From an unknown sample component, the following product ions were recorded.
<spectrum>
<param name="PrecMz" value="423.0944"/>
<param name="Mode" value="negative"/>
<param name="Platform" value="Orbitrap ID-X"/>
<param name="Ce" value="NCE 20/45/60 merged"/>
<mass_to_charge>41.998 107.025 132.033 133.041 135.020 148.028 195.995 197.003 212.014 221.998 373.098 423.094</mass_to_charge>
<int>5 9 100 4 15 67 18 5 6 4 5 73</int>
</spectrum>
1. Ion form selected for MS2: [M-H]-
2. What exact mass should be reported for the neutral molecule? 424.1017
3. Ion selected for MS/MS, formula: C18H17F2N4O4S-
4. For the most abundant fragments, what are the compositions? 373.098 C17H17N4O4S-, 212.014 C7H6N3O3S-, 197.003 C7H5N2O3S-, 195.995 C7H4N2O3S-, 132.033 C7H4N2O-
5. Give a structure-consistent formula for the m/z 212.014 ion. C7H6N3O3S-
6. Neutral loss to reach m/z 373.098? CF2
7. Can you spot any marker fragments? 41.998 = cyanate
8. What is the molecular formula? C18H18F2N4O4S
9. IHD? 11
10. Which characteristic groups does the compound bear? aniline nitrogen, sulfonamide, benzene ring, piperazine, imidazole
11. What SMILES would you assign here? O=c1[nH]c2ccc(S(=O)(=O)N3CCN(c4ccccc4OC(F)F)CC3)cc2[nH]1
